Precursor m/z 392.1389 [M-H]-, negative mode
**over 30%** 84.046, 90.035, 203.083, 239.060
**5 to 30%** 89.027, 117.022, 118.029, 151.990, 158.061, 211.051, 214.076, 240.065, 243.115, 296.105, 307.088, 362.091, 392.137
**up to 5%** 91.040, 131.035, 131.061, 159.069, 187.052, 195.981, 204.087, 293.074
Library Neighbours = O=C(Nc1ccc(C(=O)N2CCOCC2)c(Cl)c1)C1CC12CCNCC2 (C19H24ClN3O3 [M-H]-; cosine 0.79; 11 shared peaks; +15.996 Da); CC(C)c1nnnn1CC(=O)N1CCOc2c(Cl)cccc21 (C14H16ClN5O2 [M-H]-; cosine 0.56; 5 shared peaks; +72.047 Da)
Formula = C19H24ClN3O4
Fragments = 239.060 C11H12ClN2O2-, 203.083 C11H11N2O2-, 84.046 C4H6NO-
Smiles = O=C(c1ccc(NC(=O)C(CC)N2CCCC2=O)cc1Cl)N1CCOCC1
Name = N-[3-chloro-4-(morpholine-4-carbonyl)phenyl]-2-(2-oxopyrrolidin-1-yl)butanamide
Instrument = Bruker timsTOF Pro 2
Collision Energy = 60 eV
Ccs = 202.0
